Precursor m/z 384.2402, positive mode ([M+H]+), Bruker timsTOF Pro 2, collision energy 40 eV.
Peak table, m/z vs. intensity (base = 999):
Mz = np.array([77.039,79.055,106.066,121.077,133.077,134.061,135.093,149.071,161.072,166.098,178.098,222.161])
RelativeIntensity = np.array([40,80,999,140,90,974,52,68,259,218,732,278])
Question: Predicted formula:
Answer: C21H29N5O2
Question: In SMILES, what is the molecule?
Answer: Cn1cc(C2C(CNC(=O)c3cc[nH]c3C3CC3)CC(=O)N2C(C)(C)C)cn1
